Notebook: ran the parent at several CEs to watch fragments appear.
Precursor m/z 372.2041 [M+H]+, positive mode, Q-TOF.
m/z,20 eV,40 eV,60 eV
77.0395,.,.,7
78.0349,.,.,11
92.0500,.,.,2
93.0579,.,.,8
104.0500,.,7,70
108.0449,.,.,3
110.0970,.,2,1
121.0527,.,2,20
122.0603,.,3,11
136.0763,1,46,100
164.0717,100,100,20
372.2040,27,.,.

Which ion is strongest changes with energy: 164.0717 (C9H10NO2+) at the low end, 136.0763 (C8H10NO+) at the high end.
FRAGMENTS	164.0717 C9H10NO2+; 136.0763 C8H10NO+; 122.0603 C7H8NO+; 121.0527 C5H5N4+; 104.0500 C7H6N+; 78.0349 C5H4N+
FORMULA	C19H25N5O3
SMILES	COc1cccc(CCC(=O)N2CCC(C3CC3)C2c2n[nH]c(=O)n2C)n1
